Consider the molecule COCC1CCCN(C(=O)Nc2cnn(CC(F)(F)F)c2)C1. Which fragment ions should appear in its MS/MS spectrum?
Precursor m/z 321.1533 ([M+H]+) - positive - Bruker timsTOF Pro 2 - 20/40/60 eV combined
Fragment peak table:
m/z: 156.102 321.154 102.055 98.097 130.123 289.127 124.076 96.081 110.022 81.070
intensity: 100 61 40 33 22 18 12 11 7 5
